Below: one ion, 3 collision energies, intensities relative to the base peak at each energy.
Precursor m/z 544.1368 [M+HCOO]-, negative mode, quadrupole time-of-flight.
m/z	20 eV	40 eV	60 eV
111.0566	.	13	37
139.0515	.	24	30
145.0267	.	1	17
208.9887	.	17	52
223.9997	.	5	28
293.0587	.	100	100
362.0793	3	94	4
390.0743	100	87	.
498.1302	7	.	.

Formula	C22H24F3N3O5S
Name	benzyl N-(1-oxo-1-{4-[3-(trifluoromethyl)benzenesulfonyl]piperazin-1-yl}propan-2-yl)carbamate
Smiles	CC(NC(=O)OCc1ccccc1)C(=O)N1CCN(S(=O)(=O)c2cccc(C(F)(F)F)c2)CC1
